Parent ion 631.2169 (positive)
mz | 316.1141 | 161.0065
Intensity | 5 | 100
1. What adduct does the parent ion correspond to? [2M+H]+
2. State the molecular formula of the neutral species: C16H17N3O2S
3. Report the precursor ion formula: C32H35N6O4S2+
4. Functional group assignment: amide; urea; benzene ring; piperidine; thiophene
5. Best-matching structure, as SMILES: CN1C(=O)NC2CN(C(=O)c3csc4ccccc34)CCC21
6. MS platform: Bruker timsTOF Pro 2
7. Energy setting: 60 eV
8. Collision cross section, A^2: 243.6
